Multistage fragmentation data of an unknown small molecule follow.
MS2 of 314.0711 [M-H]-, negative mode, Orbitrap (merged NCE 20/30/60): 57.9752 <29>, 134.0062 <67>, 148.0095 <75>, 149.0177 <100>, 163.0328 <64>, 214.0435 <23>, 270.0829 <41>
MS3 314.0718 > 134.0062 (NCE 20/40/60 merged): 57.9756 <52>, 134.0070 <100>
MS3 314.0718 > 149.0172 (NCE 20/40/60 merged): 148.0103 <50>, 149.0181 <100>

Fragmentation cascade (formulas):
C14H12N5O2S- -(C7H8N4O2)-> C7H4NS-
C14H12N5O2S- -(C7H7N3O2)-> C7H5N2S-
{"formula": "C14H13N5O2S", "smiles": "O=C(O)c1cn(C2CCN(c3nc4ccccc4s3)C2)nn1"}
